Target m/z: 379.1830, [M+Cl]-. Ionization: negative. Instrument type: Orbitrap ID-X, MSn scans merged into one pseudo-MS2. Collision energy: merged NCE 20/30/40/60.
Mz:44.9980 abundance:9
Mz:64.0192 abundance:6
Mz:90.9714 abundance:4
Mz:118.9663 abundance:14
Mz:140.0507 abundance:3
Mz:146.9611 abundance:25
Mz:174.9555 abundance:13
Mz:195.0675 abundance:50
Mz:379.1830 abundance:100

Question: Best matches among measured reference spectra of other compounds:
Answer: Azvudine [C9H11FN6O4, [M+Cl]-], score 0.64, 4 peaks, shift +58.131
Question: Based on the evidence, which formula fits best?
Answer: C17H32N2O3S
Question: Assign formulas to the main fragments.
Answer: 64.0192 C4H2N-
Question: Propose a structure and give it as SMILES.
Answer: CC1CCCCC1CCNC(=O)NC1CCCC(S(C)(=O)=O)C1
